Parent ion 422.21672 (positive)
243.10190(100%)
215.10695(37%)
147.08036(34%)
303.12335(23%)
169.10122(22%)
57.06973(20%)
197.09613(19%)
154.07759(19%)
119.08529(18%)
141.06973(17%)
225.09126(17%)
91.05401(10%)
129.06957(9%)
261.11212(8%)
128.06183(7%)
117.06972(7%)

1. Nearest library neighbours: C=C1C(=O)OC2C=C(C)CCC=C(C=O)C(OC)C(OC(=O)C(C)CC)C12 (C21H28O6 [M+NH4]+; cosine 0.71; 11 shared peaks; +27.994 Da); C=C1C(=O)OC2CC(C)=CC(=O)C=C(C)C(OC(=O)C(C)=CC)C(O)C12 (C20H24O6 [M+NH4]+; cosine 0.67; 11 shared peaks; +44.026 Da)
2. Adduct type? [M+NH4]+
3. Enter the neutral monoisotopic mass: 404.1835
4. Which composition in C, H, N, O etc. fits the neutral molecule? C22H28O7
5. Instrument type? Orbitrap ID-X
6. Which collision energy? NCE 15/20/60 merged
